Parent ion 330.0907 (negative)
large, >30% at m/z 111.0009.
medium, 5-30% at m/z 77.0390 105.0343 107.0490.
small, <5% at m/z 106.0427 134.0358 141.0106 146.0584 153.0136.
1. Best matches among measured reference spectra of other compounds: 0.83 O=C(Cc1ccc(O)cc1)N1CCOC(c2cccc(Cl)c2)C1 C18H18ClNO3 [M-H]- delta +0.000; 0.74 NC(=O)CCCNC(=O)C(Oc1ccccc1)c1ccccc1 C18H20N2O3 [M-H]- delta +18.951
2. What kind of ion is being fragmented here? [M-H]-
3. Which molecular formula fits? C18H18ClNO3
4. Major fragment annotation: 111.0009 C6H4Cl-, 107.0490 C7H7O-, 105.0343 C7H5O-, 77.0390 C6H5-
5. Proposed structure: O=C(Cc1ccc(O)cc1)N1CCOC(c2ccc(Cl)cc2)C1
6. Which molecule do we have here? 1-[2-(4-chlorophenyl)morpholin-4-yl]-2-(4-hydroxyphenyl)ethan-1-one
7. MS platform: Bruker timsTOF Pro 2
8. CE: 60 eV
9. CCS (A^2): 177.4
